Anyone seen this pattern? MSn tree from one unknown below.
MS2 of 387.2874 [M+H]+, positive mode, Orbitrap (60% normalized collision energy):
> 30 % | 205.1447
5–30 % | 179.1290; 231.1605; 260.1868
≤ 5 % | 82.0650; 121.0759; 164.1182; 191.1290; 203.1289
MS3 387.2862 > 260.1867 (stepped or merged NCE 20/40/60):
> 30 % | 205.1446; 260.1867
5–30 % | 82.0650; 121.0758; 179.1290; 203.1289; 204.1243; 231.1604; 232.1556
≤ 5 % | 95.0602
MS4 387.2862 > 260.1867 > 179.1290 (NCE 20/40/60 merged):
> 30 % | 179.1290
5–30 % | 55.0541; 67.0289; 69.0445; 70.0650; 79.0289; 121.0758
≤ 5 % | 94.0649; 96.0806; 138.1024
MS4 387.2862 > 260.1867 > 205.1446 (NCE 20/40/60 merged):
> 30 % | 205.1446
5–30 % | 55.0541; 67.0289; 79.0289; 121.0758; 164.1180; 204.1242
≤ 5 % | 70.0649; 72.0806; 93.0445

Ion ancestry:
C21H35N6O+ -(C7H13NO)-> C14H22N5+ -(C5H7N)-> C9H15N4+
C21H35N6O+ -(C7H13NO)-> C14H22N5+ -(C3H5N)-> C11H17N4+
Formula: C21H34N6O. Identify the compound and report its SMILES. Cc1nc(N2CCCC2)cc(N2CCN(CC(=O)N3CCCCCC3)CC2)n1.
